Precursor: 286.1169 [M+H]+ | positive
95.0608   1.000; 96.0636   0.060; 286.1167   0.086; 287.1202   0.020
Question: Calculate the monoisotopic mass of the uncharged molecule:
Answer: 285.1089
Question: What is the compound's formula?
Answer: C13H14F3N3O
Question: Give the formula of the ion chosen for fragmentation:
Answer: C13H15F3N3O+
Question: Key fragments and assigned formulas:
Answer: 95.0608 C5H7N2+
Question: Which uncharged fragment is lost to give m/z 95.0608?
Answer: C8H8F3NO
Question: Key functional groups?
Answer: aniline nitrogen, benzene ring, imidazole, aryl fluoride
Question: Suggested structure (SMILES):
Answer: Cn1ccnc1CNc1ccc(F)cc1OCC(F)F
Question: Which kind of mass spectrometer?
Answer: Bruker timsTOF Pro 2
Question: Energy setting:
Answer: 20 eV
Question: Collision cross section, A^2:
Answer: 156.3
